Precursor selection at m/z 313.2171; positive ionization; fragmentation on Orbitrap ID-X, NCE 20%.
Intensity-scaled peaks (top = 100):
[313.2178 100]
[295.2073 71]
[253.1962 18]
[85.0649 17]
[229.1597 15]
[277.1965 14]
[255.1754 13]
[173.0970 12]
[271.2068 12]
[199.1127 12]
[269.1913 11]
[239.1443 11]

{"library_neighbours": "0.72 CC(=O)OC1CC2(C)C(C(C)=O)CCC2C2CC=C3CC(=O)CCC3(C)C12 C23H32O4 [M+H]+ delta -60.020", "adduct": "[M+H]+", "formula": "C21H28O2", "fragments": "295.2073 C21H27O+, 271.2068 C19H27O+, 255.1754 C18H23O+, 253.1962 C19H25+, 229.1597 C16H21O+, 199.1127 C14H15O+, 173.0970 C12H13O+, 85.0649 C5H9O+", "class": "Pregnane steroids", "smiles": "CC(=O)C1CCC2C3C=CC4=CC(=O)CCC4(C)C3CCC12C", "name": "Pregna-4,6-diene-3,20-dione"}
